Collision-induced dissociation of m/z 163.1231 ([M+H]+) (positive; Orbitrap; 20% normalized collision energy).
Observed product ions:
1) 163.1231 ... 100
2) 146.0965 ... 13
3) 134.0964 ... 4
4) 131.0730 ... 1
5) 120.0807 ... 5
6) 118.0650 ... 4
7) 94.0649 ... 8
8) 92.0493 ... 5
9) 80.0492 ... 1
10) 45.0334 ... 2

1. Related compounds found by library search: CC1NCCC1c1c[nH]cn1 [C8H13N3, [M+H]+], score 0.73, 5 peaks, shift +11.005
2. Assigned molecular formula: C10H14N2
3. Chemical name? 3-(piperidin-2-yl)pyridine
4. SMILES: c1cncc(C2CCCCN2)c1
5. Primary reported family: Solanaceae
